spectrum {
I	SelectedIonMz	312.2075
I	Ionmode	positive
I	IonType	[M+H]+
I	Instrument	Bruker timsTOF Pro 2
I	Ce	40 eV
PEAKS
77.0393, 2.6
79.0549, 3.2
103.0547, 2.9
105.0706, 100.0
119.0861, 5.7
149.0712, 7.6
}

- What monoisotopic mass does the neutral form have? 311.1998
- Composition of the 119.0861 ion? C9H11+
- Do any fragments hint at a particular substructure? 77.0393 = phenyl
- Predicted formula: C19H25N3O
- How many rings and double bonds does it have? 9
- Can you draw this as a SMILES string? CC(C)Cc1ccccc1CNC(=O)c1cc(C2CC2)n(C)n1
